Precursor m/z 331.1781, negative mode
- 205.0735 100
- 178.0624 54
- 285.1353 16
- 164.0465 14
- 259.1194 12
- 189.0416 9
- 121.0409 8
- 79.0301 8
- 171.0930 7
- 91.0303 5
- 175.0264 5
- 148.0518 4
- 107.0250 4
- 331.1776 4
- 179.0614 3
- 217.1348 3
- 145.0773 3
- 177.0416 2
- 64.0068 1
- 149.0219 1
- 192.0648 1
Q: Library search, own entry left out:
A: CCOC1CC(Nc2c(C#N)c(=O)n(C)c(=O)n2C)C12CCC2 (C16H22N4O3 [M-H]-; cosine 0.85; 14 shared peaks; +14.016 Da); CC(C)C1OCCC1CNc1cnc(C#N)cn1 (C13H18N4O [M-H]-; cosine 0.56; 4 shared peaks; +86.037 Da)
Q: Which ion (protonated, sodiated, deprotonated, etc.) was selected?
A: [M-H]-
Q: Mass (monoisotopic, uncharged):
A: 332.1848
Q: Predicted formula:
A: C17H24N4O3
Q: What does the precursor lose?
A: C2H6O (ethanol) to 285.1353
Q: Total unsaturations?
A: 8
Q: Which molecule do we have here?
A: 6-({3-ethoxyspiro[3.4]octan-1-yl}amino)-1,3-dimethyl-2,4-dioxo-1,2,3,4-tetrahydropyrimidine-5-carbonitrile
Q: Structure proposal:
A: CCOC1CC(Nc2c(C#N)c(=O)n(C)c(=O)n2C)C12CCCC2
Q: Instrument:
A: Bruker timsTOF Pro 2
Q: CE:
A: 40 eV
Q: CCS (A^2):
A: 183.4
